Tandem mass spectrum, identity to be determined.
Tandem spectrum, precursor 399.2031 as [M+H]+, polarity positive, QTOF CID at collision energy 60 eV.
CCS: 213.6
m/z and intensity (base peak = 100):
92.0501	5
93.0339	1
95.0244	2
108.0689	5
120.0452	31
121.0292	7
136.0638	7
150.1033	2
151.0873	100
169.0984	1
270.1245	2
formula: C21H26N4O4
smiles: C1CN(C(=O)c2ccc(NC(=O)c3cc(C(C)(C)C)n[nH]3)cc2)CCC1C(=O)O
